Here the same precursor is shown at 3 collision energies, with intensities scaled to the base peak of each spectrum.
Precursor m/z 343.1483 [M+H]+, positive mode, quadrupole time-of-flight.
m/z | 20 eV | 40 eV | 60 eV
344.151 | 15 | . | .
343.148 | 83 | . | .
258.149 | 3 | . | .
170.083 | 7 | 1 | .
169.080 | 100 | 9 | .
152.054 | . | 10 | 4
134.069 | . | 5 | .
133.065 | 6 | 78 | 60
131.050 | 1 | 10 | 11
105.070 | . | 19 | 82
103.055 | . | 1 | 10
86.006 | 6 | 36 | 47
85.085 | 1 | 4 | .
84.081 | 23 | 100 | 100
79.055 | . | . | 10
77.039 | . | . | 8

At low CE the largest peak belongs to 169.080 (C8H13N2S+); by high CE, 84.081 (C5H10N+) is largest.
Question: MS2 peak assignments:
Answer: 169.080 C8H13N2S+, 133.065 C9H9O+, 131.050 C9H7O+, 105.070 C8H9+, 103.055 C8H7+, 86.006 C3H4NS+, 84.081 C5H10N+
Question: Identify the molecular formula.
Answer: C19H22N2O2S
Question: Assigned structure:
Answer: O=C(CC1CCOc2ccccc21)N1CCCCC1c1nccs1
